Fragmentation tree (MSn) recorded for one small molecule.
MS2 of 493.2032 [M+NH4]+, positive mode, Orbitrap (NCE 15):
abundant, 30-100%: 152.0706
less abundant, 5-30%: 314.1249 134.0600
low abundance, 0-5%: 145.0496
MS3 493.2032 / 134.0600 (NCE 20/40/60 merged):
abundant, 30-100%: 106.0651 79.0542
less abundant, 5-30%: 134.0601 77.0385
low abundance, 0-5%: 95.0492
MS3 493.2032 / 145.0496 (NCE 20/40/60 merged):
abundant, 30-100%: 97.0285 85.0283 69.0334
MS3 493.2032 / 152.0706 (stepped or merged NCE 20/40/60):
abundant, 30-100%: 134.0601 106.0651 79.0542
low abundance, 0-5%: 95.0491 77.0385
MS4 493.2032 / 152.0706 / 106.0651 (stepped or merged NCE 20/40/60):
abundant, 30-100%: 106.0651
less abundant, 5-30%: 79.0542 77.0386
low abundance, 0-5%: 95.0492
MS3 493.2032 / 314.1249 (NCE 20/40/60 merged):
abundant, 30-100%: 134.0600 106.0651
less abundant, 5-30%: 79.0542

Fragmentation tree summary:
C20H33N2O12+, minus C12H25NO11 gives C8H8NO+
C20H33N2O12+, minus C14H24N2O8 gives C6H9O4+
C20H33N2O12+, minus C12H23NO10 gives C8H10NO2+, minus CH2O2 gives C7H8N+
C20H33N2O12+, minus C6H13NO5 gives C14H20NO7+
- Empirical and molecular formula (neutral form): C20H29NO12
- SMILES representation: NC(=O)C(OC1OC(COC2OC(CO)C(O)C(O)C2O)C(O)C(O)C1O)c1ccccc1
